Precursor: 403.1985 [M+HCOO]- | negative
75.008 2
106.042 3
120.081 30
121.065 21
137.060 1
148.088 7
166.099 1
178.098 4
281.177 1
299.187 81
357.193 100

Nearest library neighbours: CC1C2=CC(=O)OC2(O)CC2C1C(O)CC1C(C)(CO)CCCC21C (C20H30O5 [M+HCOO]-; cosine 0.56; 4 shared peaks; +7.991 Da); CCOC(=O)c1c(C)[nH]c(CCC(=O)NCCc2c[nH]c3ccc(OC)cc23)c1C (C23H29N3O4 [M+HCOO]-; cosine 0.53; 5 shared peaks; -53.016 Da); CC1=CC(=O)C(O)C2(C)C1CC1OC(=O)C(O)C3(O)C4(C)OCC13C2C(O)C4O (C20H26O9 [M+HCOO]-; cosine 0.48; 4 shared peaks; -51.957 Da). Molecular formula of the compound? C19H26N4O3. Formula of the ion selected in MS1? C20H27N4O5-. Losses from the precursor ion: CH2O2 (formic acid from the adduct) to 357.193. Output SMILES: CCc1ccc(OCC(=O)NCC2CC(c3nncn3C)CC2O)cc1. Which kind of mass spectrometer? Bruker timsTOF Pro 2. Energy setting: 20/40/60 eV combined. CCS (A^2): 194.1.
